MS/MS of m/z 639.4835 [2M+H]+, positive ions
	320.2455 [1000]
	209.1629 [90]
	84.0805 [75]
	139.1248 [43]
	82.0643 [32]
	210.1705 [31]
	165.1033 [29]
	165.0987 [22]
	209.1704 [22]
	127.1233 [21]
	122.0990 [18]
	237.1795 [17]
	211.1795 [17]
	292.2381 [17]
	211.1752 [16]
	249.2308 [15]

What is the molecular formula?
C17H29N5O
Peak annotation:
320.2455 C17H30N5O+, 210.1705 C10H20N5+, 84.0805 C5H10N+, 82.0643 C5H8N+
Equivalents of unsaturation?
6
Annotation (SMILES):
C1CC(C)CC(CNC(=O)c2nnn(C3CCNCC3)c2C)C1
Instrument:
Bruker timsTOF Pro 2
Collision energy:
40 eV
CCS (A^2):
287.0
